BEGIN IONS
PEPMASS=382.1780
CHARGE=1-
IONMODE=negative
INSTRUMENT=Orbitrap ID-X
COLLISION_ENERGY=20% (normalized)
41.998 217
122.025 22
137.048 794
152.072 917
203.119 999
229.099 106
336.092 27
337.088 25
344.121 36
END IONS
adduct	[M-H]-
neutral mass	383.1845
formula	C21H25N3O4
diagnostic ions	41.998 = cyanate
smiles	COc1ccc(NC(=O)NCC2CC(=O)N(c3ccc(C)cc3)C2)cc1OC
